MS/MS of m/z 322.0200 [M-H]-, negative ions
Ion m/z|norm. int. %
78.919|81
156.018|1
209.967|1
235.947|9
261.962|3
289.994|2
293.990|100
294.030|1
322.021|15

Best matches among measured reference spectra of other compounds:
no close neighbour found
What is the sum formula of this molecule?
C13H14BrN3O2
Which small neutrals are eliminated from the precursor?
C2H4 (ethylene) to 293.990
What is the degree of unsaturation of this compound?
8
Contained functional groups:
amide; methoxy; pyridine; imidazole; aryl bromide
Predicted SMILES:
COC1(C(=O)Nc2cnc3c(Br)cccn23)CCC1
Instrument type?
Bruker timsTOF Pro 2
Which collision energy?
40 eV
Collision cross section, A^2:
166.1
